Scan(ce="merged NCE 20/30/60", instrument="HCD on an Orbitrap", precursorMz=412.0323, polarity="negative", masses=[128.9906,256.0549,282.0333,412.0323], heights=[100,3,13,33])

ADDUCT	[M-H]-
NEUTRAL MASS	413.0401
FORMULA	C20H13ClFN3O2S
FRAGMENTS	256.0549 C13H10N3OS-; 128.9906 C6H3ClF-
RDBE	15
SMILES	CN1C(=O)c2cccnc2Sc2cc(NC(=O)c3c(F)cccc3Cl)ccc21
NAME	2-chloro-6-fluoro-N-(6-methyl-5-oxo-5,6-dihydropyrido[2,3-b][1,5]benzothiazepin-9-yl)benzamide
